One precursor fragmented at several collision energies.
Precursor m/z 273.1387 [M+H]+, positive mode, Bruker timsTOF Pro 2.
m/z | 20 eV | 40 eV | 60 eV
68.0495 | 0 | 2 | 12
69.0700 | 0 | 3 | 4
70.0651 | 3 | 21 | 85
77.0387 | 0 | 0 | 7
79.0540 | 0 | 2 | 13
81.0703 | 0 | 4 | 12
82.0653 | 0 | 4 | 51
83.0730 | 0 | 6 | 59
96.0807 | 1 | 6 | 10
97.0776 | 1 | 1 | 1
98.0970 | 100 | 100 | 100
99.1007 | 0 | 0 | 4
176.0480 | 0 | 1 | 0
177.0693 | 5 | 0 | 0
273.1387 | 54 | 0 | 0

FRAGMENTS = 98.0970 C6H12N+; 96.0807 C6H10N+; 83.0730 C5H9N+; 82.0653 C5H8N+; 81.0703 C6H9+; 79.0540 C6H7+; 70.0651 C4H8N+; 68.0495 C4H6N+
FORMULA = C11H20N4O2S
SMILES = Cc1cnn(C)c1S(=O)(=O)NC1CCCNC1C
